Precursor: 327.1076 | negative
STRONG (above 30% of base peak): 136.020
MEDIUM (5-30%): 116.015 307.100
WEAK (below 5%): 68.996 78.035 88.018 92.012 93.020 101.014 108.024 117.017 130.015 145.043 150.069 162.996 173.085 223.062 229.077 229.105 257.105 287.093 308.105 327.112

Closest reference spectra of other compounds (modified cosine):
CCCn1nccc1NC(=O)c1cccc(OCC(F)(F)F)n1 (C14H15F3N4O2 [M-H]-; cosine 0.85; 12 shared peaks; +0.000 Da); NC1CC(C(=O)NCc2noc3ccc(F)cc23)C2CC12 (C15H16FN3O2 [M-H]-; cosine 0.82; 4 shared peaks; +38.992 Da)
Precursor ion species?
[M-H]-
Neutral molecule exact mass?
328.1147
Possible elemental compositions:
C14H15F3N4O2 (+0.5 ppm), C19H18ClFN2 (+1.9 ppm), C12H20N6OS2 (+2.7 ppm); 61 CHNOPSFCl formulas within 10 ppm
Which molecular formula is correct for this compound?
C14H15F3N4O2
Fragmentation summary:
307.100 C14H13F2N4O2-, 257.105 C13H13N4O2-, 223.062 C12H7N4O-, 136.020 C7H3FNO-, 116.015 C7H2NO-
Precursor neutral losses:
FH (hydrogen fluoride) to 307.100
Rings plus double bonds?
8
Contained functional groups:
amide; pyridine; pyrazole; trifluoromethyl
Which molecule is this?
6-(2,2,2-trifluoroethoxy)-N-(1,3,4-trimethyl-1H-pyrazol-5-yl)pyridine-2-carboxamide
2D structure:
Cc1nn(C)c(NC(=O)c2cccc(OCC(F)(F)F)n2)c1C
Instrument:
Bruker timsTOF Pro 2
Which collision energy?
40 eV
Collision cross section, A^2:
178.7
